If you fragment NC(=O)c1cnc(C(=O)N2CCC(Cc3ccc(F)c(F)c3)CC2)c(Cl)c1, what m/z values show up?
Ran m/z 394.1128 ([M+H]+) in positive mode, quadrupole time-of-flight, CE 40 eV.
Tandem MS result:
111.9954 19
127.0358 2
155.0016 100
173.0118 10
182.9964 36
201.0070 2
210.1093 3
394.1137 3
Collision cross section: 196.5
